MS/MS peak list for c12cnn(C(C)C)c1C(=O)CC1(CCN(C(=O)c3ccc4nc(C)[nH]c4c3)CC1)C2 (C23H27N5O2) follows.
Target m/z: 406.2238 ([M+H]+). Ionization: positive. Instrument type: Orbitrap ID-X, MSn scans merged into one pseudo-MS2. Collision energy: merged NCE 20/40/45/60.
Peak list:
51.0230 → 65 C4H3+
63.0229 → 85 C5H3+
77.0386 → 33 C6H5+
90.0338 → 41 C6H4N+
95.0491 → 22 C6H7O+
104.0494 → 100 C7H6N+
131.0604 → 62 C8H7N2+
149.0710 → 12 C8H9N2O+
159.0554 → 79 C9H7N2O+
159.0665 → 24
190.0976 → 9 C10H12N3O+
406.2238 → 12 C23H28N5O2+
